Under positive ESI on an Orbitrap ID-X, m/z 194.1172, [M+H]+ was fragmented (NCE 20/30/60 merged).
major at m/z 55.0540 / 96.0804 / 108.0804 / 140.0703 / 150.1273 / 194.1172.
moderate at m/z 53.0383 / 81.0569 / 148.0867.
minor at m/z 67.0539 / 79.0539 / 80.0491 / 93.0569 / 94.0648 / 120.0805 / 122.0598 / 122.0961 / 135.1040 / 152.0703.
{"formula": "C11H15NO2", "precursor_ion": "C11H16NO2+", "fragments": "150.1273 C10H16N+, 140.0703 C7H10NO2+, 108.0804 C7H10N+, 96.0804 C6H10N+, 94.0648 C6H8N+, 81.0569 C5H7N+, 55.0540 C4H7+, 53.0383 C4H5+", "neutral_losses": "CO2 (carbon dioxide) to 150.1273", "smiles": "Cc1cc(C(=O)O)c(C)n1CC1CC1"}
